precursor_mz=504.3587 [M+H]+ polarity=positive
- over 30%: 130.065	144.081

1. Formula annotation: C32H45N3O2
2. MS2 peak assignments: 144.081 C10H10N+; 130.065 C9H8N+
3. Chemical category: Indoles and derivatives / Pyrroloindoles
4. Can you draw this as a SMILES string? CC(C)CC1NC(=O)C2CC34CC5C6(C)CCCC(C)(C)C6CCC5(C)N(c5ccccc53)C4N2C1=O
5. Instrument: Orbitrap ID-X
6. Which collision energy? NCE 60
